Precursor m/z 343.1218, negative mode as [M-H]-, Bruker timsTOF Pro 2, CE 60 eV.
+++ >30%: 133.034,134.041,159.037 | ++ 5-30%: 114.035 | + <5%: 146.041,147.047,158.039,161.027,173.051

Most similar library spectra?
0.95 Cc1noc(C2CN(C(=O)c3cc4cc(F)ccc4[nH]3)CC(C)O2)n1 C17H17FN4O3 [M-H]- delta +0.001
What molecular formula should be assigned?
C17H17FN4O3
Structural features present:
amide, benzene ring, indole, morpholine, aryl fluoride
Structure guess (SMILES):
Cc1noc(C2CN(C(=O)c3cc4c(F)cccc4[nH]3)CC(C)O2)n1
